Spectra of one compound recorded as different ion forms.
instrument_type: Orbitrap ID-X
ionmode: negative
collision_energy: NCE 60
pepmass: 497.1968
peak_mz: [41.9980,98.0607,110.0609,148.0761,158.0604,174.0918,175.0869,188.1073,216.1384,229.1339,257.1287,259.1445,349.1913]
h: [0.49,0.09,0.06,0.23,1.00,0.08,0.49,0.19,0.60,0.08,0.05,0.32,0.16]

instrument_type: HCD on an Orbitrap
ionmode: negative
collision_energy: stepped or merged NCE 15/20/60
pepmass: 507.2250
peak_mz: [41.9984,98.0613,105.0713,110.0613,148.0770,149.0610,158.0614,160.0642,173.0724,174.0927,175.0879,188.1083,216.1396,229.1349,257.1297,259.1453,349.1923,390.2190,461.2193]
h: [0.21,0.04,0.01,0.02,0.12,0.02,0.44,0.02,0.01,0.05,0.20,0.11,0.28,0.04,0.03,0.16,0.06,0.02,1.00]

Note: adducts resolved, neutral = 462.2274 from 497.1968 as [M+Cl]-; 462.2268 from 507.2250 as [M+HCOO]-.
Formula: C26H30N4O4
Fragments: from the [M+Cl]- precursor, 259.1445 C15H19N2O2-; 216.1384 C14H18NO-; 175.0869 C10H11N2O-; 158.0604 C10H8NO-; 41.9980 CNO-
Smiles: C1CCC(C(=O)NCc2cccc(C3(C)NC(=O)NC3=O)c2)CN1C(=O)c1cc(C)cc(C)c1
